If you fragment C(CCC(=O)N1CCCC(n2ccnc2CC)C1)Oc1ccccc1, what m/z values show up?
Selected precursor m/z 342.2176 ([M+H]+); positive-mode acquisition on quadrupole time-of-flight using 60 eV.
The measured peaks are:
strong (>30%): 84.0808 [C5H10N+]
medium (5-30%): 69.0337 [C4H5O+] 107.0493 [C7H7O+]
weak (<5%): 77.0383 [C6H5+] 82.0525 [C4H6N2+] 97.0760 [C5H9N2+] 117.0701 [C9H9+]
Ion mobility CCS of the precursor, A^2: 176.6
